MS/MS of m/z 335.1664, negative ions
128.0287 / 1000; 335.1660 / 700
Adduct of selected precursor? [M-H]-. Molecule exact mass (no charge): 336.1732. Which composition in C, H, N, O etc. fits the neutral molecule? C15H24N6OS. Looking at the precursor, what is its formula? C15H23N6OS-. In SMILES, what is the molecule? CCc1nnc(NC(=O)NC(C)c2cn(C(C)(C)C)nc2C)s1. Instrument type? Bruker timsTOF Pro 2. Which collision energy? 20 eV. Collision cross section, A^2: 190.6.
